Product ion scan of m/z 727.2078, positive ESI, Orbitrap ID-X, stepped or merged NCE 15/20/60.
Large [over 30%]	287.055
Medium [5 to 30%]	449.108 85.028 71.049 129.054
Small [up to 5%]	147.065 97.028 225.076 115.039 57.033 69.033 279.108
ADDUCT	[M+H]+
FORMULA	C32H38O19
SMILES	o1c(-c2ccc(O)cc2)c(OC2OC(COC3OC(C)C(O)C(O)C3O)C(O)C(O)C2OC2OCC(O)C(O)C2O)c(=O)c2c(O)cc(O)cc12
NAME	Camelliaside B
